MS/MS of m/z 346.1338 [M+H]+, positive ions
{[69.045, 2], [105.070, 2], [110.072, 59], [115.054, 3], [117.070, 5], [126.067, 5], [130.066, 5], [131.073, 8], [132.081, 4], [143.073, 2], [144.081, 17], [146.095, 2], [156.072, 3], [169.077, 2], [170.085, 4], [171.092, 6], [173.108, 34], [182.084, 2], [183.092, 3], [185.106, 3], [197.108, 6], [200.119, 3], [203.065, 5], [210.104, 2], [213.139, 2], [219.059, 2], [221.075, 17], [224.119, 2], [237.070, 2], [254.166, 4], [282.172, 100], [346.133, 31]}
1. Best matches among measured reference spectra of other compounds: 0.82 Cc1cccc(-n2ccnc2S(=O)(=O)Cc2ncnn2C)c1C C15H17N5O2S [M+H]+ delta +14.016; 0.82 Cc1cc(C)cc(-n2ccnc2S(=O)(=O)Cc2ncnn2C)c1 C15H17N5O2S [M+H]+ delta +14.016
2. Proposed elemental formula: C16H19N5O2S
3. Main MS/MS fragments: 221.075 C11H13N2OS+, 173.108 C11H13N2+, 110.072 C5H8N3+
4. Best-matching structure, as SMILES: n1ccn(-c2cc(C)ccc2C)c1S(=O)(=O)Cc1nnc(C)n1C
5. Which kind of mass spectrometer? Bruker timsTOF Pro 2
6. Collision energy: stepped 20/40/60 eV
7. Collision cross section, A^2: 179.0
